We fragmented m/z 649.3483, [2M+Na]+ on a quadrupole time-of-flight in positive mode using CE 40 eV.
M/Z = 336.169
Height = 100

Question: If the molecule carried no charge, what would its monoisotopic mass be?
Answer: 313.1790
Question: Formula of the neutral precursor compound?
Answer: C18H23N3O2
Question: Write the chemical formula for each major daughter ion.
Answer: 336.169 C18H23N3NaO2+
